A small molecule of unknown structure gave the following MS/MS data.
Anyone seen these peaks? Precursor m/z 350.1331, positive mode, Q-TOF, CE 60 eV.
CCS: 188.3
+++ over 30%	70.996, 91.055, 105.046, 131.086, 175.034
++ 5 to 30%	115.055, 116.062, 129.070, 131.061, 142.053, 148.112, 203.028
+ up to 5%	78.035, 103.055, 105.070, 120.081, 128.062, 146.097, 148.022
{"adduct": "[M+H]+", "formula": "C20H19N3OS", "smiles": "O=C(Cc1csc(-c2cccnc2)n1)N1CCC(c2ccccc2)C1"}
